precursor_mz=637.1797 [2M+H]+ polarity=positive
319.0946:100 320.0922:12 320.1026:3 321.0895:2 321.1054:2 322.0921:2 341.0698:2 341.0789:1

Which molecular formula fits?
C13H16F2N2O3S
What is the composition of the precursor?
C26H33F4N4O6S2+
Instrument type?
Bruker timsTOF Pro 2
Energy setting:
20 eV
Collision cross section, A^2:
228.4
